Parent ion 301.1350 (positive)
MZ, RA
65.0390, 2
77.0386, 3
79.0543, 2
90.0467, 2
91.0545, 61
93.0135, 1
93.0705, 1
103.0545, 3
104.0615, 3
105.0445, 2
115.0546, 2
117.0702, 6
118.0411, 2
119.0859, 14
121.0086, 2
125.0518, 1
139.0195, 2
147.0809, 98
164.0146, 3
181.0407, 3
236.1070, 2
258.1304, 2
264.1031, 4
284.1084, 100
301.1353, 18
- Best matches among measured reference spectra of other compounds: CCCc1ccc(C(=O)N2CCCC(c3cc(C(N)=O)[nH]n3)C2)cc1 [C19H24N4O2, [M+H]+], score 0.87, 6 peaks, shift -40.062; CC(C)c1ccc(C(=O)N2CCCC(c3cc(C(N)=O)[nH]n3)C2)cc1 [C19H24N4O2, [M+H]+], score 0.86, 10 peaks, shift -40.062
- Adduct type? [M+H]+
- Uncharged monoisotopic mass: 300.1274
- Give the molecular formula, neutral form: C17H17FN2O2
- functional_groups: amide; benzene ring; aryl fluoride
- Candidate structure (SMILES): CCCc1ccc(C(=O)Nc2cc(C(N)=O)ccc2F)cc1
- Which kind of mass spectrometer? Bruker timsTOF Pro 2
- Collision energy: 20/40/60 eV combined
- Collision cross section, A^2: 180.2
